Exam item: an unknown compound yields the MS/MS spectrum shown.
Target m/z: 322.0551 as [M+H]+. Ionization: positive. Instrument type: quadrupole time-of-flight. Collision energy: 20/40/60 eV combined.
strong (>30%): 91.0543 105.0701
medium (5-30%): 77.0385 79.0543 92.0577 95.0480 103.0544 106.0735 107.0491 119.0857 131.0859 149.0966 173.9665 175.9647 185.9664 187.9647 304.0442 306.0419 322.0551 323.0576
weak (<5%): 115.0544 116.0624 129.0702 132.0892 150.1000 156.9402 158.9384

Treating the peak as [M+H]+ leaves a neutral of 322.0551 - 1.0073 = 321.0478 Da.
The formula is C14H16BrN3O (+0.5 ppm, RDBE 8).
Annotated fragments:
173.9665 C4H5BrN3+, loss of C10H12O
149.0966 C10H13O+, loss of C4H4BrN3
131.0859 C10H11+, loss of C4H6BrN3O
105.0701 C8H9+, loss of C6H8BrN3O
91.0543 C7H7+, loss of C7H10BrN3O; benzyl/tropylium
Bond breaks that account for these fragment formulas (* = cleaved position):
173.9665 *Nc1ncc(Br)cn1
149.0966 *C(CO)C(C)c1ccccc1
131.0859 *CC(*)C(C)c1ccccc1
105.0701 *C(C)c1ccccc1
Annotation: CC(c1ccccc1)C(CO)Nc1ncc(Br)cn1, C14H16BrN3O
